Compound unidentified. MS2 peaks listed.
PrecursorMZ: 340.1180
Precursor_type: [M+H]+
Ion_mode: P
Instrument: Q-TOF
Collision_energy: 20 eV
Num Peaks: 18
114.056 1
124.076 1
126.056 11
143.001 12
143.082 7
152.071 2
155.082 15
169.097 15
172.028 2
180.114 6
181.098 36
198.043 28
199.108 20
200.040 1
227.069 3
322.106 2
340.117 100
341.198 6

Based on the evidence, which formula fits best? C14H18ClN5O3. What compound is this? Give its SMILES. CNC(=O)C1CC(=O)N(C2CN(C(=O)c3c(Cl)cnn3C)C2)C1.
